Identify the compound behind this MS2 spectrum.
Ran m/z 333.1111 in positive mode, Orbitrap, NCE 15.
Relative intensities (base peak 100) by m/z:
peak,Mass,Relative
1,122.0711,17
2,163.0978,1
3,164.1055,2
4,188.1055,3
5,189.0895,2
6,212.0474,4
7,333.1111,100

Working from [M+H]+: M = 333.1111 - 1.0073 = 332.1038 Da.
Elemental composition C16H17ClN4O2 (-0.5 ppm, RDBE 10), picked from 40 formulas within 5 ppm.
Fragment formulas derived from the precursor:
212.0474 C10H11ClNO2+, loss of C6H7N3
188.1055 C10H12N4+, loss of C6H6ClO2
122.0711 C6H8N3+, loss of C10H10ClNO2
Substructure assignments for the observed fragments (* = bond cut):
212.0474 *CCNC(=O)COc1ccc(Cl)cc1
122.0711 *n1ccn2nc(C)cc12
The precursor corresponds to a C16H17ClN4O2 species with structure Cc1cc2n(CCNC(=O)COc3ccc(Cl)cc3)ccn2n1.
